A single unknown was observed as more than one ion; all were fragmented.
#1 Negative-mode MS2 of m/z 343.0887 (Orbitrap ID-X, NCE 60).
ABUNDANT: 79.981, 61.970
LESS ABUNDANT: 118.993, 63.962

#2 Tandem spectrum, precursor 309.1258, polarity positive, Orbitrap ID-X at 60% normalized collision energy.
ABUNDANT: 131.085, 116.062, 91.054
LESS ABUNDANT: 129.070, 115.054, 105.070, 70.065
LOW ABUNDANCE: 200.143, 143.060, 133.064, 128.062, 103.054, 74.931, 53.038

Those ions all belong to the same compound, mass 308.1193 from 343.0887 as [M+Cl]-; 308.1185 from 309.1258 as [M+H]+.
Formula	C15H20N2O3S
Fragments	from the [M+Cl]- precursor, 79.981 H2NO2S-; 63.962 O2S-; 61.970 NOS-
Smiles	c1cc(C)cc(C2(C(=O)N3CCC(S(N)(=O)=O)C3)CC2)c1
